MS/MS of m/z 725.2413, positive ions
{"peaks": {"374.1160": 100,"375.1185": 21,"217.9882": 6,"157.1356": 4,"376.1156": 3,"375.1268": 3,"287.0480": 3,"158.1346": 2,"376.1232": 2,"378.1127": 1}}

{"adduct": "[2M+Na]+", "neutral_mass": "351.1253", "formula": "C16H21N3O4S", "smiles": "CN(CC(O)CN1CCOCC1)C(=O)c1csc(-c2ccoc2)n1", "instrument": "Bruker timsTOF Pro 2", "collision_energy": "stepped 20/40/60 eV", "ccs": "268.4"}
